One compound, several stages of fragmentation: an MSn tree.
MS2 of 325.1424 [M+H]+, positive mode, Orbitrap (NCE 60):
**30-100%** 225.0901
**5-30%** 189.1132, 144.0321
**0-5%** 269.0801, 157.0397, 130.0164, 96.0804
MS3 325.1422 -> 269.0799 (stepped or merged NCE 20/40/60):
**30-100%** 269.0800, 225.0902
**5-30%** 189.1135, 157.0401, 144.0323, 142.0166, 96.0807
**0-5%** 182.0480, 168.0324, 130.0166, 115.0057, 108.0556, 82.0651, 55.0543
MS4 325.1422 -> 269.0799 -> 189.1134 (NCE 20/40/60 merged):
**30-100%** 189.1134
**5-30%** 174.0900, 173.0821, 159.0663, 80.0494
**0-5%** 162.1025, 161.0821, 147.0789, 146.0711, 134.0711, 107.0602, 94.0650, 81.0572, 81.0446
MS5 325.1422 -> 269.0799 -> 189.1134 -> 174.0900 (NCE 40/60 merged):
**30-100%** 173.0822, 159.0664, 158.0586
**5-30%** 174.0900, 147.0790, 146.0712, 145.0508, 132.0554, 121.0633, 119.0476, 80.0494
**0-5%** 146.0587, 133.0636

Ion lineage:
C15H22ClN4O2+ -(C4H8)-> C11H14ClN4O2+ -(CHClO2)-> C10H13N4+ -(CH3)-> C9H10N4+
What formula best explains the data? C15H21ClN4O2
Predicted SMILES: CC(C)(C)OC(=O)N1C2CCC1CN(c1ccnc(Cl)n1)C2
